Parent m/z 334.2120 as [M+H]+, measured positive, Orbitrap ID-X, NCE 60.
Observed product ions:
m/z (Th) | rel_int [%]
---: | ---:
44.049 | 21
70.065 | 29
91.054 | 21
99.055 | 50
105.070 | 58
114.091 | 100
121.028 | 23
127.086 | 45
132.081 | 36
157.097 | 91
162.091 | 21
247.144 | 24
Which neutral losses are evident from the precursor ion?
C4H9NO (morpholine) to 247.144
Suggest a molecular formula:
C18H27N3O3
Enter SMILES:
O=C(NCCN1CCOCC1)N1CCCOC(c2ccccc2)C1
